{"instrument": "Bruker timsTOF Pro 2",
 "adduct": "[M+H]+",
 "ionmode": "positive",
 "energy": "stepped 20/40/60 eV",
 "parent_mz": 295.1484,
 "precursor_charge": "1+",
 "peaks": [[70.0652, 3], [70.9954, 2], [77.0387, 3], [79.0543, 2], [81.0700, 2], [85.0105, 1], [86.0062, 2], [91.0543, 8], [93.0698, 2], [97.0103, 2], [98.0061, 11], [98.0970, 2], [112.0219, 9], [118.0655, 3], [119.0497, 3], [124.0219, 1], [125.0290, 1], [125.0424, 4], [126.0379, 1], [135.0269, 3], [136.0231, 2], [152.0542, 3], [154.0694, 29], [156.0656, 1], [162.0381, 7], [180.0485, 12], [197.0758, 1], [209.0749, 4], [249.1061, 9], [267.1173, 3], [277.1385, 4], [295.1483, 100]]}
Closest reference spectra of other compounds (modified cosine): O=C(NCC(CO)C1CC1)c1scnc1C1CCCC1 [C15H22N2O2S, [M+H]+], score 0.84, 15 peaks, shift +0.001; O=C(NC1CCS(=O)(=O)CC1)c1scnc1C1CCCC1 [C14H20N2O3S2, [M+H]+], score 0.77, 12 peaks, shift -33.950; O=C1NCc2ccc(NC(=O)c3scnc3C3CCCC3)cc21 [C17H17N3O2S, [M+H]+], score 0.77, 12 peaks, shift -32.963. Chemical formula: C15H22N2O2S. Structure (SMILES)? O=C(NCC(O)C1CCC1)c1scnc1C1CCCC1.
